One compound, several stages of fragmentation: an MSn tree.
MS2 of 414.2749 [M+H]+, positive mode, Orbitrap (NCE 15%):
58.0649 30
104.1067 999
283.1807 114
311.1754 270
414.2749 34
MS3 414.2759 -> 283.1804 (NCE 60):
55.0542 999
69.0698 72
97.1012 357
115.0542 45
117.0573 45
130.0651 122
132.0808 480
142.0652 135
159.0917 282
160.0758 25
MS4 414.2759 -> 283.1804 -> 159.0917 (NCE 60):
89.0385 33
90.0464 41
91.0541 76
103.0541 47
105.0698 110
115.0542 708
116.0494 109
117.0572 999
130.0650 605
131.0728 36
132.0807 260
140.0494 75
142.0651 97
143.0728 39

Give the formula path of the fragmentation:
C24H36N3O3+ -(C6H13NO2)-> C18H23N2O+ -(C8H12O)-> C10H11N2+
1. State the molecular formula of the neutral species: C24H35N3O3
2. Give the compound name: N-(3-ETHOXYPROPYL)-3-(1H-INDOL-3-YL)-2-[(4-METHYLCYCLOHEXYL)FORMAMIDO]PROPANAMIDE
3. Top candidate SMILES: CCOCCCNC(=O)C(Cc1c[nH]c2ccccc12)NC(=O)C1CCC(C)CC1
